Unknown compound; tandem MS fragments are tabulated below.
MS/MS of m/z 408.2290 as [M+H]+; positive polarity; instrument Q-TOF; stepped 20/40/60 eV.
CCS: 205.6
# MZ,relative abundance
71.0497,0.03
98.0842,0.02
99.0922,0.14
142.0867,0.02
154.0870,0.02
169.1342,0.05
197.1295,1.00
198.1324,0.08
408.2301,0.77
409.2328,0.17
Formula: C24H29N3O3
Groups: amide, tertiary amine, benzene ring, piperazine
Smiles: O=C(CCN1CCN(C(=O)C2CCCO2)CC1)Nc1ccccc1-c1ccccc1
